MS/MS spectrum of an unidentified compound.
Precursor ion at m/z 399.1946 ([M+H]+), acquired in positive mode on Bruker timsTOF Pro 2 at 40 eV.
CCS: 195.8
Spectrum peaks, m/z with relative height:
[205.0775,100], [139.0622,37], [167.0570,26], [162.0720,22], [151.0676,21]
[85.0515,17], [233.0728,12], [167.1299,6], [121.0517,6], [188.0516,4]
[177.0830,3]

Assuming [M+H]+, subtracting the adduct gives 399.1946 - 1.0073 = 398.1873 Da for the neutral.
Even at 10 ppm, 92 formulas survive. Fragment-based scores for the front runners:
C17H24F2N6O3 -1.2 ppm, 100%
C20H23FN6O2 +1.7 ppm, 100%
C18H28FN4O3P -2.5 ppm, 100%
C20H31FN2OS2 +2.9 ppm, 94%
Although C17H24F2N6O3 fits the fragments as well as C20H23FN6O2 does, the formula is C20H23FN6O2 (+1.7 ppm, RDBE 12).
Annotated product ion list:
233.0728 C12H10FN2O2+, loss of C8H14N4
205.0775 C11H10FN2O+, loss of C9H14N4O
188.0516 C11H7FNO+, loss of C9H17N5O
151.0676 C8H8FN2+, loss of C12H16N4O2
85.0515 C2H5N4+, loss of C18H19FN2O2
Structural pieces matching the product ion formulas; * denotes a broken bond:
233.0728 *C(=O)CCc1nc(-c2ccc(C)c(F)c2)no1
205.0775 *CCc1nc(-c2ccc(C)c(F)c2)no1
85.0515 *Nc1ncn(*)n1
This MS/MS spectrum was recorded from Cc1ccc(-c2noc(CCC(=O)Nc3ncn(C4CCCCC4)n3)n2)cc1F, which has the formula C20H23FN6O2.
